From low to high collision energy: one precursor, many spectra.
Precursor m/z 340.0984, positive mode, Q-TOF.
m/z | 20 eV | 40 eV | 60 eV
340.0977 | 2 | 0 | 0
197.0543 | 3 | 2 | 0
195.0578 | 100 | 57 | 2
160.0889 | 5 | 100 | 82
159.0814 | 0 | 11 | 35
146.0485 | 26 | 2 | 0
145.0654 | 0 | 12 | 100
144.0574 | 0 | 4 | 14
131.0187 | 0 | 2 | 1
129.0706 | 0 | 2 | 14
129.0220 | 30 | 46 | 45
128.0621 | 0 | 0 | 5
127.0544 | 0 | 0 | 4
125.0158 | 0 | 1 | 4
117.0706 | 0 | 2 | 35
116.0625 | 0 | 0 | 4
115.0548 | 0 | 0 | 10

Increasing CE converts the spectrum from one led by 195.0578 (C11H12ClO+) to one led by 145.0654 (C10H9O+).
State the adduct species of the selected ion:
[M+H]+
Suggest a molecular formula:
C16H19Cl2N3O
What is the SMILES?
COc1ccc2c(c1Cl)C(NCc1nn(C)cc1Cl)CCC2
Which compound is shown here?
8-chloro-N-[(4-chloro-1-methyl-1H-pyrazol-3-yl)methyl]-7-methoxy-1,2,3,4-tetrahydronaphthalen-1-amine
